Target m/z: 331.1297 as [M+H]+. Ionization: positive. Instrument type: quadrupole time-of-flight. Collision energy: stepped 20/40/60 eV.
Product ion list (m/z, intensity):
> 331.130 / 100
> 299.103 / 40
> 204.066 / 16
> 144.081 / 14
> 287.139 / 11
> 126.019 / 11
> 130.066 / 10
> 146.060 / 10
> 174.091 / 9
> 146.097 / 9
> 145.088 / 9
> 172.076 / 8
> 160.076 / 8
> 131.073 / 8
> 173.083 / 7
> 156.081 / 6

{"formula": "C17H18N2O5", "smiles": "COC(=O)c1cc(C)c2c(c1)CCCN2C(=O)c1cc(OC)no1"}
